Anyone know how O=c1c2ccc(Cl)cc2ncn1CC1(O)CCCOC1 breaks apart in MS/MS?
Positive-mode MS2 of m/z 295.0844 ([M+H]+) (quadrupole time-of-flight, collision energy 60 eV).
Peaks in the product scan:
mz,intensity,formula
90.035,11,
99.001,13,
100.019,5,
111.001,16,
118.053,3,C7H6N2+
126.011,36,
135.996,18,
138.011,16,
154.006,46,
163.006,22,C8H4ClN2+
163.993,68,C8H3ClNO+
181.017,100,C8H6ClN2O+
